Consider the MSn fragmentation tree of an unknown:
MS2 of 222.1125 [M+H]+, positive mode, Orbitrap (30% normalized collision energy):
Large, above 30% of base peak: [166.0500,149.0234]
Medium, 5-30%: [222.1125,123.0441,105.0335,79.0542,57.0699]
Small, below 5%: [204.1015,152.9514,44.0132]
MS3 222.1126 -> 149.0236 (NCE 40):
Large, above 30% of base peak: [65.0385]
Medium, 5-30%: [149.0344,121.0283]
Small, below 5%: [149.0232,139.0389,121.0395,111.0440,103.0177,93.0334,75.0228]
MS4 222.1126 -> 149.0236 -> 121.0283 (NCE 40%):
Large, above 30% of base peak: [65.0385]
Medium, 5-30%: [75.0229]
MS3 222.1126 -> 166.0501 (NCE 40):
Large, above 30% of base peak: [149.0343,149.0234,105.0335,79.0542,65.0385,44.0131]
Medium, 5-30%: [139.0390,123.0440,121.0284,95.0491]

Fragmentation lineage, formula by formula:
C12H16NO3+ -(C4H11N)-> C8H5O3+ -(CO)-> C7H5O2+
C12H16NO3+ -(C4H8)-> C8H8NO3+
{"formula": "C12H15NO3", "smiles": "CC(C)(C)NC(=O)c1ccc(C(=O)O)cc1", "name": "4-(tert-butylcarbamoyl)benzoic acid"}
